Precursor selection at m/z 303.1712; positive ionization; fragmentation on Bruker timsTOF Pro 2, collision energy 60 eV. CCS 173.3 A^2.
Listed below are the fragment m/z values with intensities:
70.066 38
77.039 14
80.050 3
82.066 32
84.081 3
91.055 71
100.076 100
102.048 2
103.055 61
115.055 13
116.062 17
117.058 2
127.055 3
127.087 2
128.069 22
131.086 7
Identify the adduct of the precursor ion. [M+H]+
Elemental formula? C17H22N2O3
Suggested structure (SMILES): O=C(CN1CCCC1C(=O)O)NCC1(c2ccccc2)CC1
What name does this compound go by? 1-({[(1-phenylcyclopropyl)methyl]carbamoyl}methyl)pyrrolidine-2-carboxylic acid
